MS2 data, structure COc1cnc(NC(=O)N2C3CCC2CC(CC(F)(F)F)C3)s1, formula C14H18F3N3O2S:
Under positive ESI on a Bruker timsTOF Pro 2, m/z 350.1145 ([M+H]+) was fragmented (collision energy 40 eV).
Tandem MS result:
strong (>30%): 177.0891 157.0070
medium (5-30%): 194.1155 141.9835 93.0701 149.0577
weak (<5%): 113.0765 159.0042
Ion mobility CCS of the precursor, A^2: 177.5
